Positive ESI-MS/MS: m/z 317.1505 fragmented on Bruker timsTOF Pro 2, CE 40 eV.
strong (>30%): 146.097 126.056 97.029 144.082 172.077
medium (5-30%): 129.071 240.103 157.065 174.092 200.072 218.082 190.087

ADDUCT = [M+H]+
FORMULA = C17H20N2O4
SMILES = CNC(=O)C1(C(=O)N2CCC(C(=O)O)(c3ccccc3)C2)CC1
